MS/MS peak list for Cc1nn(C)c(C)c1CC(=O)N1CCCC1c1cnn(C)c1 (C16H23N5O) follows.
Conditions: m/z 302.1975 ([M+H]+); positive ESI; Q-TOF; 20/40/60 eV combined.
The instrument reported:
over 30%: 302.1982, 123.0920. 5 to 30%: 151.0869, 135.0919, 82.0653, 95.0616. up to 5%: 94.0650, 70.0653.
Collision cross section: 175.5
